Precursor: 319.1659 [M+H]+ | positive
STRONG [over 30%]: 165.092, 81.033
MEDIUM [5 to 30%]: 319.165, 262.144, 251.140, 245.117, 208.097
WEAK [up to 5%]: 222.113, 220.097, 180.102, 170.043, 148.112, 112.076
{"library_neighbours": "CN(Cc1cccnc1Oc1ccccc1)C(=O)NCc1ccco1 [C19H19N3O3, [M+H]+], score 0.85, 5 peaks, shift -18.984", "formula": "C17H22N2O4", "fragments": "251.140 C13H19N2O3+; 208.097 C11H14NO3+; 180.102 C10H14NO2+; 165.092 C10H13O2+; 81.033 C5H5O+", "smiles": "N(C)(Cc1ccco1)C(=O)NCCc1ccc(OC)cc1OC", "instrument": "Bruker timsTOF Pro 2", "collision_energy": "20 eV", "ccs": "172.3"}
